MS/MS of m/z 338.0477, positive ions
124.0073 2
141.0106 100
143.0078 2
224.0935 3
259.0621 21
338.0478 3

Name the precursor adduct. [M+H]+. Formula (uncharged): C13H12ClN5O2S. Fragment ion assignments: 224.0935 C12H10N5+. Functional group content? sulfone; benzene ring; imidazole; pyrimidine; aryl chloride. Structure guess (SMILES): CS(=O)(=O)c1ccc(CNc2ncnc3nc[nH]c23)cc1Cl. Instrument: Bruker timsTOF Pro 2. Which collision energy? 40 eV. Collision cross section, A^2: 178.1.
